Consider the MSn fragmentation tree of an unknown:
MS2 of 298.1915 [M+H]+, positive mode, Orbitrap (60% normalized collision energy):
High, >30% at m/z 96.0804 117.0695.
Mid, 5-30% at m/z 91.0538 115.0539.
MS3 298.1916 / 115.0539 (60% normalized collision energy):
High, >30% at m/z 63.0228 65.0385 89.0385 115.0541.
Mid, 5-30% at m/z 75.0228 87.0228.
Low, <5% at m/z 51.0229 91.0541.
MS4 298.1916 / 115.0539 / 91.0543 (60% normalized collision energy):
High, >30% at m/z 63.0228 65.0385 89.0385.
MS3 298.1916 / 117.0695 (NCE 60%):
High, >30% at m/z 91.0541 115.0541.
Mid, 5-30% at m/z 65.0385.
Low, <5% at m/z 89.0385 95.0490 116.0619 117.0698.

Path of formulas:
C18H24N3O+, minus C9H17N3O gives C9H7+, minus C2 gives C7H7+
C18H24N3O+, minus C9H15N3O gives C9H9+
FORMULA	C18H23N3O
SMILES	c1ccc2c(c1)CCC2c1noc(CCC2CCCNC2)n1
